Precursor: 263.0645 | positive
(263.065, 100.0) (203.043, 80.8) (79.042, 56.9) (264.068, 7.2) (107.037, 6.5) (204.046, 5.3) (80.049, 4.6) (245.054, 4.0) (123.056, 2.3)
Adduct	[M+H]+
Formula	C10H9F3N2O3
Neutral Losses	H2O (water) to 245.054; C2H4O2 (acetic acid) to 203.043
Smiles	O=C(O)CC(NC(=O)c1ccncc1)C(F)(F)F
Name	4,4,4-trifluoro-3-[(pyridin-4-yl)formamido]butanoic acid
Instrument	Bruker timsTOF Pro 2
Collision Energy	stepped 20/40/60 eV
Ccs	158.2
